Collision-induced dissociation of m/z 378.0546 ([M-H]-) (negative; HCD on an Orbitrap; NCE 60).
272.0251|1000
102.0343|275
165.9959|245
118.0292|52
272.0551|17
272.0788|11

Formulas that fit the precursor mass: C17H15FNO6P (-0.6 ppm), C19H13N3O4S (-2.1 ppm), C19H11ClFN5O (-4.6 ppm), C15H15ClN5O3P (+4.7 ppm); 79 CHNOPSFCl formulas within 5 ppm
From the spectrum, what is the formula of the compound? C19H13N3O4S
Write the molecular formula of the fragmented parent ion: C19H12N3O4S-
Write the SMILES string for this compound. O=C(Oc1ccc(NC2=NS(=O)(=O)c3ccccc32)cc1)c1cccnc1
